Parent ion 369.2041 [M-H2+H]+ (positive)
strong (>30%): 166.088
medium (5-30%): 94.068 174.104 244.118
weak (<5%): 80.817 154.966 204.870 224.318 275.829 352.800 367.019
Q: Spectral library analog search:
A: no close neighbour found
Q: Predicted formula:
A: C19H26N6O2
Q: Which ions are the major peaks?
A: 244.118 C12H14N5O+, 166.088 C9H12NO2+
Q: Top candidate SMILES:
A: Cc1cc(C)nc(-n2nc(C)cc2NC(=O)CN2CCC3(CCOC3)C2)n1
Q: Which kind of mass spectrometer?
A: Bruker timsTOF Pro 2
Q: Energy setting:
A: stepped 20/40/60 eV
Q: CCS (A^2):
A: 202.2
